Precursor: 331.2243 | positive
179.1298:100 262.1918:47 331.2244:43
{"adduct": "[M+H]+", "neutral_mass": "330.2168", "candidate_formulas": "C17H26N6O (+0.6 ppm), C11H28F2N6O3 (-6.3 ppm), C19H35ClS (+6.7 ppm); 18 CHNOPSFCl formulas within 10 ppm", "formula": "C17H26N6O", "fragments": "262.1918 C15H24N3O+, 179.1298 C9H15N4+", "smiles": "c1cn(CC2CCN(CC3CCOC3c3ccnn3C)CC2)nn1", "instrument": "Bruker timsTOF Pro 2", "collision_energy": "20 eV", "ccs": "167.6"}
